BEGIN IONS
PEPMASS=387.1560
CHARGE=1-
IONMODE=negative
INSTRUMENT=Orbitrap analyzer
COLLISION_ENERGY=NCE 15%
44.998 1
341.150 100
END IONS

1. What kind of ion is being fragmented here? [M+HCOO]-
2. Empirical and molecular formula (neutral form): C19H22N2O4
3. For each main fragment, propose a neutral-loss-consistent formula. 341.150 C19H21N2O4-
4. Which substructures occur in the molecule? amide; methoxy; benzene ring
5. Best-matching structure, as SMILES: COc1ccc(C(=O)NCC(=O)Nc2cc(C)cc(C)c2)cc1OC
